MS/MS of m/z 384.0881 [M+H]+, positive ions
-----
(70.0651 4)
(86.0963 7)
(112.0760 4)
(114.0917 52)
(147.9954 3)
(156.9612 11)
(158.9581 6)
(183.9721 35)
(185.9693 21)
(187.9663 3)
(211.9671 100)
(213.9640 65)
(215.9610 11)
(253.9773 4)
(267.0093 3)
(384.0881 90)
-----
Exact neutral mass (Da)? 383.0803. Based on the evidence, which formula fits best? C17H19Cl2N3O3. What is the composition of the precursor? C17H20Cl2N3O3+. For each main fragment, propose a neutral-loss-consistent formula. 253.9773 C11H6Cl2NO2+; 211.9671 C9H4Cl2NO+; 183.9721 C8H4Cl2N+; 114.0917 C6H12NO+; 112.0760 C6H10NO+; 86.0963 C5H12N+; 70.0651 C4H8N+. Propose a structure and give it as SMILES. Cc1onc(-c2c(Cl)cccc2Cl)c1C(=O)NCC1CN(C)CCO1. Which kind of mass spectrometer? Bruker timsTOF Pro 2. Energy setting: 20/40/60 eV combined. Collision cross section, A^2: 185.7.
